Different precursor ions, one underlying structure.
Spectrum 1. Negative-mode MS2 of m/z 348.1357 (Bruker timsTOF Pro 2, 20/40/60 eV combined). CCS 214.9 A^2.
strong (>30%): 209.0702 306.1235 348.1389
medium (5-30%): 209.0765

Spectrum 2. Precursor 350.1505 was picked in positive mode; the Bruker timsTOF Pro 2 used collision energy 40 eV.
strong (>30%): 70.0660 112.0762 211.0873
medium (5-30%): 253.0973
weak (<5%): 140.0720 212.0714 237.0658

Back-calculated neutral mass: 349.1430 from 348.1357 as [M-H]-, 349.1432 from 350.1505 as [M+H]+.
- Best-fit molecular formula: C20H19N3O3
- Product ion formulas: from the [M+H]+ precursor, 253.0973 C15H13N2O2+; 211.0873 C13H11N2O+; 140.0720 C7H10NO2+; 112.0762 C6H10NO+; 70.0660 C4H8N+
- SMILES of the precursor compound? CC(=O)N1CCCC1C(=O)Nc1ccc(-c2nc3ccccc3o2)cc1
